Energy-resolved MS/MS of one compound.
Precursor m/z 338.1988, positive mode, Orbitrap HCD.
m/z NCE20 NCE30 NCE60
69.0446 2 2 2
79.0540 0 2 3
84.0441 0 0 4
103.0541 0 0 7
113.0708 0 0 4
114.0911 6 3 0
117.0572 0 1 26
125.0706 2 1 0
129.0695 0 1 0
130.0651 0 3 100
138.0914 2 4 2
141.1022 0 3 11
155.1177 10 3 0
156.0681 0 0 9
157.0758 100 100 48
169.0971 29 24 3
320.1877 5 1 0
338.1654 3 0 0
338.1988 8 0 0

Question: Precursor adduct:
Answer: [M+H]+
Question: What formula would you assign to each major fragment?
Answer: 141.1022 C7H13N2O+; 130.0651 C9H8N+; 117.0572 C8H7N+
Question: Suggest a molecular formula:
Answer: C19H23N5O
Question: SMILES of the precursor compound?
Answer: n1cccn1CC1CC(O)C(NCc2ccnn2-c2ccccc2)C1
